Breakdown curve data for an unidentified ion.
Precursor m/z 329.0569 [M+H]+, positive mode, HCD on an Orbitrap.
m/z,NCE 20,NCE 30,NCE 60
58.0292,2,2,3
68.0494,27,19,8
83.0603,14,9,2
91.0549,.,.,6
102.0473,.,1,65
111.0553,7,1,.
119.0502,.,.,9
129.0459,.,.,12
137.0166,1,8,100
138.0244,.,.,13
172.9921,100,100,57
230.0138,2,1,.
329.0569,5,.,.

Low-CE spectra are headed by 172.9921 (C8H7Cl2+); high-CE spectra are headed by 137.0166 (C8H6Cl+).
formula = C13H14Cl2N4O2
smiles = CC(NC(=O)Cn1cc(CO)nn1)c1ccc(Cl)cc1Cl
